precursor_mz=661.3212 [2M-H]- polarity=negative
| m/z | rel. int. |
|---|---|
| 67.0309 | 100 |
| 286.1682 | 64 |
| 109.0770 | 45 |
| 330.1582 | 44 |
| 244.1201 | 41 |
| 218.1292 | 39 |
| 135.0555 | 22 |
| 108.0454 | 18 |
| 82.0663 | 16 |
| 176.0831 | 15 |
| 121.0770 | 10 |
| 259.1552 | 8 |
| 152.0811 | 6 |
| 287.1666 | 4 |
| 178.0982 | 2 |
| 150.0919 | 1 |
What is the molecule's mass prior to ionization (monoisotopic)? 331.1644. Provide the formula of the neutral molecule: C16H21N5O3. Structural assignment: CCCn1nccc1C(=O)N1CCC(n2cc(C(=O)O)cn2)CC1. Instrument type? Bruker timsTOF Pro 2. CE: 60 eV. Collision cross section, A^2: 259.4.
